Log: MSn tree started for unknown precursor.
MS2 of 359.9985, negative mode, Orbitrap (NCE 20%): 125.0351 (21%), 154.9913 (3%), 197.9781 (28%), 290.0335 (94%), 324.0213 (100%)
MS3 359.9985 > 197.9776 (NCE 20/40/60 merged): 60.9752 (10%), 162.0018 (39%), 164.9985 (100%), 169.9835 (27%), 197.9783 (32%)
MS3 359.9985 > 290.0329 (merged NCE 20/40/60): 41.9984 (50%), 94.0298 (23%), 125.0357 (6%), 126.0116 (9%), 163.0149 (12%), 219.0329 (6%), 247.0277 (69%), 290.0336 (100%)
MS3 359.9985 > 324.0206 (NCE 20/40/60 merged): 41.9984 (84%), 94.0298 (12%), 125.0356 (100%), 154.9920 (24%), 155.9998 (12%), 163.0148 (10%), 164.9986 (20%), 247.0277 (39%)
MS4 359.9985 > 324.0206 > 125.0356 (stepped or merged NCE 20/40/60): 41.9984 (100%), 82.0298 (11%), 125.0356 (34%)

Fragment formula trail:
C13H12Cl2N3O3S- -(C5H7ClN2O2)-> C8H5ClNOS-
C13H12Cl2N3O3S- -(ClH)-> C13H11ClN3O3S- -(C8H6ClNOS)-> C5H5N2O2-
Question: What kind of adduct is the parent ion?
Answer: [M+Cl]-
Question: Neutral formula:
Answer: C13H12ClN3O3S
Question: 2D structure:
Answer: O=C(CSCc1cc(=O)[nH]c(=O)[nH]1)Nc1ccc(Cl)cc1
